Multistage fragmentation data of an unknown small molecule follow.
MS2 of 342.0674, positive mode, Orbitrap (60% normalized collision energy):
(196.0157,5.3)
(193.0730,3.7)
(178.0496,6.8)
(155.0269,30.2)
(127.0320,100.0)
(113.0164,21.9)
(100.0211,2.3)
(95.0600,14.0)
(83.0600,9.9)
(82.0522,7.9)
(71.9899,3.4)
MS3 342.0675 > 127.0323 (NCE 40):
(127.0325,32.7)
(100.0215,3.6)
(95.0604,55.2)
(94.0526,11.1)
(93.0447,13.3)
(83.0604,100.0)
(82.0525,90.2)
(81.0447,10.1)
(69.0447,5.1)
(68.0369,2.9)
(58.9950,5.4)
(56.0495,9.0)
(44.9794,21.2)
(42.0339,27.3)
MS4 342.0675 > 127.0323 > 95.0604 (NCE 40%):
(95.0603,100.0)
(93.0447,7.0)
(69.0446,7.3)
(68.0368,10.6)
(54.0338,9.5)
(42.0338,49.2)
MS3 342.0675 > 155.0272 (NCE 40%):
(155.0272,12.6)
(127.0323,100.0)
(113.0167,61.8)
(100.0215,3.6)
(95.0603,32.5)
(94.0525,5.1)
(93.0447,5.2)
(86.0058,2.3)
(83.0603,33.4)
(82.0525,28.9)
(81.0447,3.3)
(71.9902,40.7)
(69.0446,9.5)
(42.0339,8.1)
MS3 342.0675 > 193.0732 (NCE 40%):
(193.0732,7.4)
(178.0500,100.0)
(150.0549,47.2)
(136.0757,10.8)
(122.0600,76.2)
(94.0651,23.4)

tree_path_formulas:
C14H17ClN3O3S+ -(C9H10ClNO3)-> C5H7N2S+ -(S)-> C5H7N2+
C14H17ClN3O3S+ -(C8H10ClNO2)-> C6H7N2OS+
1. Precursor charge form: [M+H]+
2. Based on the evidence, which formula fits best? C14H16ClN3O3S
3. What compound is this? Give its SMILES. c1cn(C)c(SCC(=O)Nc2cc(Cl)c(OC)cc2OC)n1
